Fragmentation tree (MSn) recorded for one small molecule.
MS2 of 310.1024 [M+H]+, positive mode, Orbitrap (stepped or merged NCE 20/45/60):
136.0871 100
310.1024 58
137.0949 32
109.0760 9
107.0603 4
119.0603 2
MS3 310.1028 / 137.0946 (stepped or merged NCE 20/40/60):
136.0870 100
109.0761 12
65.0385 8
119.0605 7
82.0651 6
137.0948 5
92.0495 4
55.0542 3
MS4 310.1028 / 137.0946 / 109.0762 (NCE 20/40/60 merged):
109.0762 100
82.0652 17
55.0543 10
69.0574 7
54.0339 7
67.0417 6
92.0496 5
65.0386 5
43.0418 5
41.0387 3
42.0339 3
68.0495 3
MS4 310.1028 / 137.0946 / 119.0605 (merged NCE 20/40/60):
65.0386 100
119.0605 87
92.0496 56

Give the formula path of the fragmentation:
C14H17FN3O2S+, minus C7H6FO2S gives C7H11N3+, minus CH2N gives C6H9N2+
C14H17FN3O2S+, minus C7H6FO2S gives C7H11N3+, minus H4N gives C7H7N2+
Formula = C14H16FN3O2S
Smiles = Cc1ccc(S(=O)(=O)Nc2c3c(nn2C)CCC3)c(F)c1
